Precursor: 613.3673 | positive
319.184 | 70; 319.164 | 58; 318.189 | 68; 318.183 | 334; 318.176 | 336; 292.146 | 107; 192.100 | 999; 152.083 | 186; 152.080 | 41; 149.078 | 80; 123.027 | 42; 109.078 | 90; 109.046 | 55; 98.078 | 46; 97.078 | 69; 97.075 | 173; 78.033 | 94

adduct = [2M+Na]+
formula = C15H25N3O3
precursor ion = C30H50N6NaO6+
fragments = 192.100 C9H15NNaO2+, 152.083 C7H10N3O+, 97.078 C5H9N2+, 97.075 C3H10N2Na+, 78.033 C5H4N+
smiles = CCc1noc(C)c1NC(=O)NCCCC1CCCCO1
instrument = Bruker timsTOF Pro 2
collision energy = 60 eV
ccs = 248.0
